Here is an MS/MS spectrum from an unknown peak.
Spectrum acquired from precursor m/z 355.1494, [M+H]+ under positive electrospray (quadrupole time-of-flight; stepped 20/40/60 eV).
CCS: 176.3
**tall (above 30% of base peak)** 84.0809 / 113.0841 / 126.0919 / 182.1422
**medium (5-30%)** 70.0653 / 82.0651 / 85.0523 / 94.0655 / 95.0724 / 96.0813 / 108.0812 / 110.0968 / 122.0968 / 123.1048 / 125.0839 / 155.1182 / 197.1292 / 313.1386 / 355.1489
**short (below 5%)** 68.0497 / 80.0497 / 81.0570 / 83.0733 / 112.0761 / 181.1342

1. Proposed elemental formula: C17H23FN2O3S
2. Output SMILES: S(=O)(=O)(c1ccc(C)cc1F)N1CCCC1CN(C(C)=O)C1CC1
3. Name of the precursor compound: N-cyclopropyl-N-{[1-(2-fluoro-4-methylbenzenesulfonyl)pyrrolidin-2-yl]methyl}acetamide
